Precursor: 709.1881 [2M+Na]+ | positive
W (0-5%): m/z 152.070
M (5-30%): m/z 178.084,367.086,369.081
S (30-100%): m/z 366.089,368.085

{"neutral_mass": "343.0987", "formula": "C16H19ClFNO4", "fragments": "178.084 C8H13NNaO2+", "smiles": "CCOC(=O)C1CCCN(C(=O)COc2ccc(F)cc2Cl)C1", "name": "ethyl 1-[2-(2-chloro-4-fluorophenoxy)acetyl]piperidine-3-carboxylate", "instrument": "Bruker timsTOF Pro 2", "collision_energy": "60 eV", "ccs": "254.6"}
